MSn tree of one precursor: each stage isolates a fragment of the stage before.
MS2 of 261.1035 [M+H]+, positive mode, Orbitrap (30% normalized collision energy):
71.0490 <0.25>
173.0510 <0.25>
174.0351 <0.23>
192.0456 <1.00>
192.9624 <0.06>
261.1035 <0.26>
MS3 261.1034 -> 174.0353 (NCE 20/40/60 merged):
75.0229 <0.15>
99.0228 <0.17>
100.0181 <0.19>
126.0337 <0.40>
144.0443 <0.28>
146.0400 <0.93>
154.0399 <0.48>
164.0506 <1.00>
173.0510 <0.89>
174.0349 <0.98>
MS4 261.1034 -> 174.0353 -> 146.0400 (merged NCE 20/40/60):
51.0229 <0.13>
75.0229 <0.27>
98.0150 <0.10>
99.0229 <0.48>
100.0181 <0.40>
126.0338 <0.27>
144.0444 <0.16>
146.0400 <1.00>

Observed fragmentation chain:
C14H14FN2O2+ -(C4H9NO)-> C10H5FNO+ -(CO)-> C9H5FN+
Formula	C14H13FN2O2
Smiles	O=C(NC1CCOC1)c1cc(F)cc2cccnc12
Name	6-fluoro-N-(oxolan-3-yl)quinoline-8-carboxamide
